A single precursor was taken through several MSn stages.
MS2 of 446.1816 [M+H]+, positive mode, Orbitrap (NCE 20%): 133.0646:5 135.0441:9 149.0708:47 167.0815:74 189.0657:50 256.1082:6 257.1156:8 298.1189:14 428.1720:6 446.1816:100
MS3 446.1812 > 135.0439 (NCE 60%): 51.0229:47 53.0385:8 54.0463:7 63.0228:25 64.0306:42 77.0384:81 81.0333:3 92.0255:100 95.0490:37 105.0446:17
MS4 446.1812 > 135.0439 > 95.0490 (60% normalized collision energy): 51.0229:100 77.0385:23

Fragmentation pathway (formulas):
C24H24N5O4+ -(C16H17N5O2)-> C8H7O2+ -(C2O)-> C6H7O+
Formula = C24H23N5O4
Smiles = c1(OCc2nnc(-c3ccc(OC)cc3)o2)ccc(NC(=O)c2n[nH]c3c2CCCC3)cc1
